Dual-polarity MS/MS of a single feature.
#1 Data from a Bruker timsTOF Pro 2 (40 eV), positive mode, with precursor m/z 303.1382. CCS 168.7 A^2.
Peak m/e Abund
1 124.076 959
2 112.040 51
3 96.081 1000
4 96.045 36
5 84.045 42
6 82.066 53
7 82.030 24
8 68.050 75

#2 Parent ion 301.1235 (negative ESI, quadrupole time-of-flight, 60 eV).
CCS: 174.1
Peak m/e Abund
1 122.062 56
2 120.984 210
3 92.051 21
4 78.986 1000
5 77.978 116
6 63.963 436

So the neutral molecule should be 302.1309 from 303.1382 as [M+H]+; 302.1308 from 301.1235 as [M-H]-.
- Proposed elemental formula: C13H22N2O4S
- For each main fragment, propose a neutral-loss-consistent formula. from the [M-H]- precursor, 122.062 C7H8NO-, 120.984 C2H3NO3S-, 78.986 CH3O2S-, 77.978 CH2O2S-, 63.963 O2S-
- Best-matching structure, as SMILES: CC(C)(C)S(=O)(=O)CC(=O)NC1CC(=O)N(C2CC2)C1
- Name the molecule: N-(1-cyclopropyl-5-oxopyrrolidin-3-yl)-2-(2-methylpropane-2-sulfonyl)acetamide
